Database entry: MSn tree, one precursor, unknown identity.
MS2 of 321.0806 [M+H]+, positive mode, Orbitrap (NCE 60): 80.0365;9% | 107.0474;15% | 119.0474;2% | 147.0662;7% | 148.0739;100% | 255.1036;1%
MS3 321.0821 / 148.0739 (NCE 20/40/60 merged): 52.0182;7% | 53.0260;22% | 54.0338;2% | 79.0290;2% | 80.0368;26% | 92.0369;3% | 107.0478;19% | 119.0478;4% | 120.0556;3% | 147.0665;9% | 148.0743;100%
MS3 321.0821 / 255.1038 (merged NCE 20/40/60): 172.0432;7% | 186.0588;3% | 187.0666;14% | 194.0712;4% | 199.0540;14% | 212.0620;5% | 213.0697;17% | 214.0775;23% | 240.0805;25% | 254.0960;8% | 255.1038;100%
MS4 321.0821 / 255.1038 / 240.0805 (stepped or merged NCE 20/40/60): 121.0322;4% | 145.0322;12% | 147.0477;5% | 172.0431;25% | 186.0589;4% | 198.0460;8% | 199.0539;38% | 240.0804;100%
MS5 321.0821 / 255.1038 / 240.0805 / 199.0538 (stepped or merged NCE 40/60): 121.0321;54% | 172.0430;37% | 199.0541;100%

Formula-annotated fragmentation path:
C14H14FN4O2S+, minus C7H6FO2S gives C7H8N4+
Give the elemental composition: C14H13FN4O2S. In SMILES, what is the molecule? Cc1nc2c(NS(=O)(=O)c3ccc(F)c(C)c3)cccn2n1. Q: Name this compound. 4-FLUORO-3-METHYL-N-{2-METHYL-[1,2,4]TRIAZOLO[1,5-A]PYRIDIN-8-YL}BENZENE-1-SULFONAMIDE.
